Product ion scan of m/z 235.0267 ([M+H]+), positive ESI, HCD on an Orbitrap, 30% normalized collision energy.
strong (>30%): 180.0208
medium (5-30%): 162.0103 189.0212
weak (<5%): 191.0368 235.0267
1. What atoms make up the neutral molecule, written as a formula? C11H7ClN2O2
2. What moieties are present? carboxylic acid, benzene ring, pyrimidine, aryl chloride
3. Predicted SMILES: O=C(O)c1cc(-c2ccccc2Cl)ncn1
4. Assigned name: 6-(2-chlorophenyl)pyrimidine-4-carboxylic acid
